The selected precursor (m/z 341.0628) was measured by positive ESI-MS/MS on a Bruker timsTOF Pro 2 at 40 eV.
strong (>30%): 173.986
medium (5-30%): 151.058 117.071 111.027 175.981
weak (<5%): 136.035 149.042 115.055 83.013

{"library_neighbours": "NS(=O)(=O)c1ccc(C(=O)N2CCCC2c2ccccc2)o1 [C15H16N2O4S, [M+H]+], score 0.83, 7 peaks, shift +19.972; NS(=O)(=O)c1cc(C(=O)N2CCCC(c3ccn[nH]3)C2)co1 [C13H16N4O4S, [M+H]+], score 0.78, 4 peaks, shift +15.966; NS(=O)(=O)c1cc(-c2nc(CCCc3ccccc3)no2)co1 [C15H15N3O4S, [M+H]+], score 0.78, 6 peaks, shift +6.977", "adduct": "[M+H]+", "candidate_formulas": "C14H16N2O4S2 (+1.1 ppm), C7H19ClFN4O4PS (+5.3 ppm), C14H19ClF2OS2 (+6.3 ppm); 120 CHNOPSFCl formulas within 10 ppm", "formula": "C14H16N2O4S2", "name": "4-[2-(5-methylthiophen-2-yl)pyrrolidine-1-carbonyl]furan-2-sulfonamide", "smiles": "Cc1ccc(C2CCCN2C(=O)c2coc(S(N)(=O)=O)c2)s1"}
